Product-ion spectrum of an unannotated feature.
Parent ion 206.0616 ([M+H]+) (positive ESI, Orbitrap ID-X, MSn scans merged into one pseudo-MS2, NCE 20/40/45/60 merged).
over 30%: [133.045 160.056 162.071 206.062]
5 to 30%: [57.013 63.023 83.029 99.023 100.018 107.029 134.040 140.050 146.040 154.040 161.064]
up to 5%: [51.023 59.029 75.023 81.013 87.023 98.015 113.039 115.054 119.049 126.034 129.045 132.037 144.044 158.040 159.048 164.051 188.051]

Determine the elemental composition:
C11H8FNO2
Annotated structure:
Cc1nc2cc(F)ccc2cc1C(=O)O
